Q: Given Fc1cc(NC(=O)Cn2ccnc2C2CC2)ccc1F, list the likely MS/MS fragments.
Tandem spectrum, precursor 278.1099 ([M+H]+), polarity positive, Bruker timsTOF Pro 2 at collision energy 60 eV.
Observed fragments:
69.046 6 C3H5N2+
75.024 11
80.050 11
81.046 30
95.030 40
101.020 22
102.034 8 C7H4N+
106.053 28 C6H6N2+
107.061 100
109.077 59
113.021 21 C6H3F2+
114.028 67 C6H4F2+
115.036 30 C6H5F2+
119.061 8 C7H7N2+
121.077 37
122.041 9
127.036 7
128.032 17 C6H4F2N+
141.026 5
142.047 47 C7H6F2N+
